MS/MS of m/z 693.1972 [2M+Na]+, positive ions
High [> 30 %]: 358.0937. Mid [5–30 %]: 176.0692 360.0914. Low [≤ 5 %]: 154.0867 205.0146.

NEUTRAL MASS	335.1037
FORMULA	C16H18ClN3O3
RDBE	9
GROUPS	lactam; methoxy; benzene ring; aryl chloride
SMILES	COc1cc(Cl)ccc1-c1noc(C2CCCCN(C)C2=O)n1
INSTRUMENT	Bruker timsTOF Pro 2
COLLISION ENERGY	60 eV
CCS	243.9
